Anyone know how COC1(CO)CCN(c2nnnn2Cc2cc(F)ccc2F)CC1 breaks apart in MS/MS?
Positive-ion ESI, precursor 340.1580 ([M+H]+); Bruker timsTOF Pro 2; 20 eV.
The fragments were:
# S (>30%)
290.122 308.133
# M (5-30%)
96.081 127.036 139.087 167.042 262.116 265.115 340.158
# W (<5%)
121.076 139.036 234.109
